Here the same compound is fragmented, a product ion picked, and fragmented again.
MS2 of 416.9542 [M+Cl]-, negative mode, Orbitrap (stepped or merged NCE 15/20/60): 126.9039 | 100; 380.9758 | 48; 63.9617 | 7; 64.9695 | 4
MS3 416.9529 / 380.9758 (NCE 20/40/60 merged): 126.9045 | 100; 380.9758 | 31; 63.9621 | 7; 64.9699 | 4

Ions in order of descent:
C11H15ClIN2O3S-, minus ClH gives C11H14IN2O3S-
FORMULA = C11H15IN2O3S
SMILES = O=S(=O)(NCc1cccc(I)c1)N1CCOCC1
